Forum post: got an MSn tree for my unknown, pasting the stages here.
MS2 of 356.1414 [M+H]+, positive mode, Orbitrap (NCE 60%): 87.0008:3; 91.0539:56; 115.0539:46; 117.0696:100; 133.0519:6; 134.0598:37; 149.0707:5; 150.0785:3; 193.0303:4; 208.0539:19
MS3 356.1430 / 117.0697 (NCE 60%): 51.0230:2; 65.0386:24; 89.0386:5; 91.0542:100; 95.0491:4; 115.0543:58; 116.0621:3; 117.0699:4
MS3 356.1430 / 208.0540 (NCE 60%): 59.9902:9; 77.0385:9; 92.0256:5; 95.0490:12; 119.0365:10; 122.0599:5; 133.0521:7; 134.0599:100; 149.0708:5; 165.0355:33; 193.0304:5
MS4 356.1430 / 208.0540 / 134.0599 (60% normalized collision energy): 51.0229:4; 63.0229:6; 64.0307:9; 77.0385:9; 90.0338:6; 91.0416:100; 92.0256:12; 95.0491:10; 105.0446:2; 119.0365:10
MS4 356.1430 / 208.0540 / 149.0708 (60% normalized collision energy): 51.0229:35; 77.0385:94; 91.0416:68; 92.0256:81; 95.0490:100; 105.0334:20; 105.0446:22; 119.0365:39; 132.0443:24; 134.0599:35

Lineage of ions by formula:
C19H22N3O2S+, minus C10H13N3O2S gives C9H9+
C19H22N3O2S+, minus C10H12O gives C9H10N3OS+, minus CHNS gives C8H9N2O+
Question: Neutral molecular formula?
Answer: C19H21N3O2S
Question: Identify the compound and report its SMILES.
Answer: COc1ccc(-c2nc(SCC(Cc3ccccc3)OC)n[nH]2)cc1
